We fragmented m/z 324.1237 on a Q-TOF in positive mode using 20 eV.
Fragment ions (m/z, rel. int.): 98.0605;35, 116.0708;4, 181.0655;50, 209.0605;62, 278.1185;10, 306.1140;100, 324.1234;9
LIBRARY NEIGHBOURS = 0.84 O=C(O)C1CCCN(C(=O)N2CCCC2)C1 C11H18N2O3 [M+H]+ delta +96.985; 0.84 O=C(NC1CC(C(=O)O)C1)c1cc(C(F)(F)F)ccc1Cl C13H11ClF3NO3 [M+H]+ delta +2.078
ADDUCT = [M+H]+
NEUTRAL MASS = 323.1158
CANDIDATE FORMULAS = C19H17NO4 (+2.1 ppm), C13H19F2NO6 (-5.0 ppm), C11H19ClF5N3 (-7.3 ppm), C10H16F3N7S (+7.5 ppm); 51 CHNOPSFCl formulas within 10 ppm
FORMULA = C19H17NO4
FRAGMENTS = 306.1140 C19H16NO3+, 209.0605 C14H9O2+, 181.0655 C13H9O+
GROUPS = carboxylic acid; amide; benzene ring; furan
SMILES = O=C(Cc1cc2c(ccc3ccccc32)o1)NC1CC(C(=O)O)C1
